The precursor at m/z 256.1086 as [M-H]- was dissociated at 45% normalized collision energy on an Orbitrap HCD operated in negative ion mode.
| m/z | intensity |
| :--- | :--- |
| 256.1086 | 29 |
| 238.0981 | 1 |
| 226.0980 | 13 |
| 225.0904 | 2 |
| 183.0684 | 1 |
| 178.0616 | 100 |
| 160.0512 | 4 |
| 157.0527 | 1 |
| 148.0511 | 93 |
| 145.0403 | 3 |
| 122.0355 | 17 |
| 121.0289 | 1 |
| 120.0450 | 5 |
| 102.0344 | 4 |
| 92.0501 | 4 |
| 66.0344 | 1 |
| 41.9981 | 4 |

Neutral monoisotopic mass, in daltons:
257.1164
The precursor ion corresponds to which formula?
C14H14N3O2-
Identify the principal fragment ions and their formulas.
226.0980 C13H12N3O-; 178.0616 C8H8N3O2-; 160.0512 C8H6N3O-; 148.0511 C7H6N3O-; 122.0355 C5H4N3O-; 120.0450 C7H6NO-; 102.0344 C7H4N-; 92.0501 C6H6N-
m/z 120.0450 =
C7H6NO-
Which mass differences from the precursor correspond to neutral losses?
CH2O (formaldehyde) to 226.0980; C6H6 (benzene) to 178.0616
Marker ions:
41.9981 = cyanate
What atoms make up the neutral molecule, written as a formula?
C14H15N3O2
Count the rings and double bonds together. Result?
9
Groups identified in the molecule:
amide; benzene ring; pyrazole
Give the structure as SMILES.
O=C(Nc1cc(C2CCCO2)n[nH]1)c1ccccc1
